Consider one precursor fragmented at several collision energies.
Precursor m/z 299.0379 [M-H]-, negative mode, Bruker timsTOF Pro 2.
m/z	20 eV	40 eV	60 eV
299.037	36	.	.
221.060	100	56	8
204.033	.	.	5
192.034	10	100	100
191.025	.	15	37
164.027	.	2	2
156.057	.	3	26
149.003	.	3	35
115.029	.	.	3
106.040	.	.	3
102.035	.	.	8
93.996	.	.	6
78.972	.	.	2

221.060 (C10H10ClN4-) dominates at low energy and 192.034 (C9H7ClN3-) at high energy.
Annotate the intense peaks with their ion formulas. 221.060 C10H10ClN4-; 192.034 C9H7ClN3-; 156.057 C9H6N3-
Formula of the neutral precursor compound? C11H13ClN4O2S
Top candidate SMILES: CS(=O)(=O)NCCc1nc(-c2ccc(Cl)cc2)n[nH]1
